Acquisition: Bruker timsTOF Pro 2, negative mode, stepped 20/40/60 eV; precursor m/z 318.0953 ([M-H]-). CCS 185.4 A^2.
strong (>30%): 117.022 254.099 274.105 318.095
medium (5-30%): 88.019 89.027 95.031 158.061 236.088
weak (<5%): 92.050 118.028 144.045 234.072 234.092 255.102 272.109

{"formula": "C17H15F2NO3", "smiles": "c1(F)cc(C(=O)O)ccc1C(=O)NCCCc1cccc(F)c1"}
